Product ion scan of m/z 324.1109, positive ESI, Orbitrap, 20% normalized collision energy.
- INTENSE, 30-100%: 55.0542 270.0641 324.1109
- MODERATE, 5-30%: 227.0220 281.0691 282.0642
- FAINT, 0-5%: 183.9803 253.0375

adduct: [M+H]+
neutral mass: 323.1037
precursor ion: C15H19ClN3O3+
fragments: 282.0642 C12H13ClN3O3+, 281.0691 C13H14ClN2O3+, 270.0641 C11H13ClN3O3+, 227.0220 C9H8ClN2O3+, 55.0542 C4H7+
formula: C15H18ClN3O3
rdbe: 8
groups: amide, tertiary amine, nitro, benzene ring, piperazine, aryl chloride
smiles: O=C(c1ccc([N+](=O)[O-])cc1Cl)N1CCN(CC2CC2)CC1
